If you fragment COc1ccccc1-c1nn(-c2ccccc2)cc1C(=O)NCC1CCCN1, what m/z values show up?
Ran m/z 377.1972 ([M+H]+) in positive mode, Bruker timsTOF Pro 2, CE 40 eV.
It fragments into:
130.0661 (2), 221.1084 (3, C15H13N2+), 249.1028 (20, C16H13N2O+), 261.0672 (3, C16H9N2O2+), 262.0743 (48, C16H10N2O2+), 277.0979 (100, C17H13N2O2+)
Collision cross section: 196.7
